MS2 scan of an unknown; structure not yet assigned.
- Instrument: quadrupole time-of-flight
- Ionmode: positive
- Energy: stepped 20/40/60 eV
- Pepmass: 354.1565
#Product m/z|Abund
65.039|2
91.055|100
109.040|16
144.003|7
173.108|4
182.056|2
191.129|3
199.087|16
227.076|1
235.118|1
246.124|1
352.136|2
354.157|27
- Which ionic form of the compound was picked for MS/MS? [M+H]+
- Which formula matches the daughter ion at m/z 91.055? C7H7+
- Seeing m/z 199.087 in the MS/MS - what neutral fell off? C6H9N3O2
- Molecular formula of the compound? C18H19N5O3
- Report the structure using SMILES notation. Cc1c(C(=O)N2CCOCC2c2ncon2)cnn1Cc1ccccc1
- Compound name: 4-(1-benzyl-5-methyl-1H-pyrazole-4-carbonyl)-3-(1,2,4-oxadiazol-3-yl)morpholine
